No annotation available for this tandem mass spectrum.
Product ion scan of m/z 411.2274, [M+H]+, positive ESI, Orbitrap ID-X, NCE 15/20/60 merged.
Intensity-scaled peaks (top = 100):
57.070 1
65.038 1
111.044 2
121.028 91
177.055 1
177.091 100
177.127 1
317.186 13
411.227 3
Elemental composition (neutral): C24H30N2O4
Suggested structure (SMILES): CCCCOc1ccc(C(=O)NCC2CCN(C(=O)Oc3ccccc3)CC2)cc1
